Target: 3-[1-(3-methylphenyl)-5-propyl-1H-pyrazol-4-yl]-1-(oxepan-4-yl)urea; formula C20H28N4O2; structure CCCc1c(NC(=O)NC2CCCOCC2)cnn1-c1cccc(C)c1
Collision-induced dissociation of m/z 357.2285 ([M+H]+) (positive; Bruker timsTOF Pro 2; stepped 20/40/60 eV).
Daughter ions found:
BEGIN PEAKS
91.055; 3
130.066; 3
145.078; 3
160.113; 3
171.089; 3
172.095; 6
182.085; 3
183.093; 3
184.095; 6
185.101; 3
199.075; 3
199.124; 10
200.083; 11
213.091; 13
242.130; 100
259.156; 3
357.229; 99
END PEAKS
Ion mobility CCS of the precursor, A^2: 198.0
